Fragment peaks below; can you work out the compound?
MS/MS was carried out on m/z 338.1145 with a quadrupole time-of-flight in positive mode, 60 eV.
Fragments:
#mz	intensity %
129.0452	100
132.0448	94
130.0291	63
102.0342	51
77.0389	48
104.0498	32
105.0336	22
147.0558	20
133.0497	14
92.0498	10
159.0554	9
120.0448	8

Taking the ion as [M+H]+, the neutral mass is 338.1145 - 1.0073 = 337.1072 Da.
Neutral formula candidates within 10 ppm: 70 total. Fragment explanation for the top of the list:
C15H16FN3O5 -0.5 ppm, 98%
C18H15N3O4 +2.9 ppm, 98%
C16H12FN7O -4.5 ppm, 97%
Equal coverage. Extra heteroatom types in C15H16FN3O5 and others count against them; C18H15N3O4 stands (+2.9 ppm, RDBE 13).
Proposed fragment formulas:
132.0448 C8H6NO+, loss of C10H10N2O3
130.0291 C8H4NO+, loss of C10H12N2O3
129.0452 C8H5N2+, loss of C10H11NO4
105.0336 C7H5O+, loss of C11H11N3O3; benzoyl
104.0498 C7H6N+, loss of C11H10N2O4
102.0342 C7H4N+, loss of C11H12N2O4
77.0389 C6H5+, loss of C12H11N3O4; phenyl
Fragments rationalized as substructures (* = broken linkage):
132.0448 *CC(=O)Nc1ccccc1*
130.0291 *CC(=O)Nc1ccccc1*
105.0336 *C(=O)c1ccccc1*
77.0389 *c1ccccc1*
The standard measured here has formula C18H15N3O4 and structure COC(=O)c1ccccc1NC(=O)Cn1cnc2ccccc2c1=O.
